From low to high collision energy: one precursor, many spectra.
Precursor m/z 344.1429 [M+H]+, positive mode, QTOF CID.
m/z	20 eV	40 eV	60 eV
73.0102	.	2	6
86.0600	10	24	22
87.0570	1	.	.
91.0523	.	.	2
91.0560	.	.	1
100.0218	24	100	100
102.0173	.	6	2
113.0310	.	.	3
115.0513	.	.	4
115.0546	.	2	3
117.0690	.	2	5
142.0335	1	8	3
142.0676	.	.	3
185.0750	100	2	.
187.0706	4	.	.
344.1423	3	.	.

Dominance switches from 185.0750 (C8H13N2OS+) to 100.0218 (C4H6NS+) across the collision energy range.
Q: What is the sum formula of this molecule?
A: C18H21N3O2S
Q: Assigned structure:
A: Cc1csc(C2COCCN2C(=O)NCC2Cc3ccccc32)n1
